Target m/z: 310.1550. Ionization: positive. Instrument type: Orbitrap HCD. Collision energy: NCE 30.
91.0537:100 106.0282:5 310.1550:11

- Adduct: [M+H]+
- Exact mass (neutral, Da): 309.1477
- Elemental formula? C18H19N3O2
- Indicative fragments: 91.0537 = benzyl/tropylium
- How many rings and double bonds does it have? 11
- Functional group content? amide, lactam, benzene ring, pyridine
- SMILES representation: O=C(NCC1CC(=O)N(Cc2ccccc2)C1)c1cccnc1
